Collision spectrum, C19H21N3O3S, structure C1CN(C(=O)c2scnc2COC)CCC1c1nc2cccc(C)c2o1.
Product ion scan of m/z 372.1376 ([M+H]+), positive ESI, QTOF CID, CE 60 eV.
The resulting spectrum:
[<70.9958, 8>, <80.0500, 13> <C5H6N+>, <98.0064, 30> <C4H4NS+>, <126.0014, 100> <C5H4NOS+>, <146.0612, 7> <C9H8NO+>, <172.0759, 7> <C11H10NO+>, <184.0768, 8> <C12H10NO+>, <200.1075, 9> <C13H14NO+>]
Ion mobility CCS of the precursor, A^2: 183.7
